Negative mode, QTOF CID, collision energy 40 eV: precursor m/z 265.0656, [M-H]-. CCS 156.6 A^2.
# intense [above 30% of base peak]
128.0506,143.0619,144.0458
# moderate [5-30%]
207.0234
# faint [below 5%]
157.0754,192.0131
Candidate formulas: C12H14N2O3S (+1.4 ppm), C11H16ClFO4 (+2.9 ppm), C13H7FN6 (+4.7 ppm), C12H11FN2O4 (+9.7 ppm); 31 CHNOPSFCl formulas within 10 ppm
MolecularFormula: C12H14N2O3S
Major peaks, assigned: 207.0234 C9H7N2O2S-; 128.0506 C9H6N-
Loss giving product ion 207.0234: C3H6O
Enter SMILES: CC(O)CNS(=O)(=O)c1cccc2ccncc12
